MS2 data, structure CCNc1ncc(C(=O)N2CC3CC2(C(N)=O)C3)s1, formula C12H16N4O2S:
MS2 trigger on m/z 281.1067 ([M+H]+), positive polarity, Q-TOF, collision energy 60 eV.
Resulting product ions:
+++ [over 30%]	72.9991 99.0018 [C3H3N2S+] 127.0331 [C5H7N2S+]
++ [5 to 30%]	71.9915 83.0613 [C4H7N2+] 86.0069 [C3H4NS+] 97.9940 [C3H2N2S+] 100.0222 101.0174 [C3H5N2S+] 155.0282 [C6H7N2OS+]
+ [up to 5%]	70.9836 80.0505 [C5H6N+] 83.9912 [C3H2NS+] 113.0175 [C4H5N2S+] 126.9968 [C4H3N2OS+] 140.0290 [C5H6N3S+]
